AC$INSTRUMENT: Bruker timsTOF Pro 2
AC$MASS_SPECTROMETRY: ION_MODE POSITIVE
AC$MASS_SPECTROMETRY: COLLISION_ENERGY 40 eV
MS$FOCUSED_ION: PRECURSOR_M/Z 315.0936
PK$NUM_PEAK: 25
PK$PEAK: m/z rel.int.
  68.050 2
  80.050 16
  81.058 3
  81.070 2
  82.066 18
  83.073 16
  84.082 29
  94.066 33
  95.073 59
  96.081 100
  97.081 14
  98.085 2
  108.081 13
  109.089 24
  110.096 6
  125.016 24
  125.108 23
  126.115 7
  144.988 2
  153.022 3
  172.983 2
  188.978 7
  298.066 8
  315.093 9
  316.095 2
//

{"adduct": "[M+H]+", "formula": "C14H19ClN2O2S", "smiles": "Cc1cccc(Cl)c1S(=O)(=O)N1CCCC2CNCC21"}
